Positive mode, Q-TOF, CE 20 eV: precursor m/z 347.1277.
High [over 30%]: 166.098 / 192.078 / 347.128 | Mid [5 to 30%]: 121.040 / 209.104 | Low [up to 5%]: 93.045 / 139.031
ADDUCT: [M+H]+
FORMULA: C17H19ClN4O2
FRAGMENTS: 121.040 C6H5N2O+; 93.045 C5H5N2+
NAME: 4-({[1-(4-chlorophenyl)ethyl]carbamoyl}amino)-N,N-dimethylpyridine-2-carboxamide
SMILES: CC(NC(=O)Nc1ccnc(C(=O)N(C)C)c1)c1ccc(Cl)cc1
